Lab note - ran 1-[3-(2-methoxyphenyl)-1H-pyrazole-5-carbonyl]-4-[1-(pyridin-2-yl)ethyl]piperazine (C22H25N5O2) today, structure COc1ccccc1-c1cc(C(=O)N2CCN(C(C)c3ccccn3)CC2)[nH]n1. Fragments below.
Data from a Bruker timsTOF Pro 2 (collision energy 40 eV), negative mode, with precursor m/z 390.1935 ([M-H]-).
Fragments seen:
abundant	118.030, 269.104 [C14H13N4O2-], 375.171 [C21H21N5O2-], 390.194 [C22H24N5O2-]
less abundant	186.044, 228.078 [C12H10N3O2-], 240.077 [C13H10N3O2-], 283.120 [C15H15N4O2-]
Collision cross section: 209.7
